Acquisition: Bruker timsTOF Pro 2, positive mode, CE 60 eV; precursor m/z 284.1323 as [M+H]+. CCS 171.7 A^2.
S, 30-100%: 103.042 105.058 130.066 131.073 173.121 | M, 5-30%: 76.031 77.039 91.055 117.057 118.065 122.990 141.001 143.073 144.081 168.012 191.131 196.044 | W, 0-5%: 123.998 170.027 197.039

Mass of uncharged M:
283.1242
Formula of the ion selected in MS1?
C14H22NO3S+
What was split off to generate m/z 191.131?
C2H5O2S
Which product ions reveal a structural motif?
77.039 = phenyl
What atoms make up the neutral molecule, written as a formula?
C14H21NO3S
Sum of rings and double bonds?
5
Structure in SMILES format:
CCS(=O)(=O)c1ccc(N2CCC(C)C(O)C2)cc1
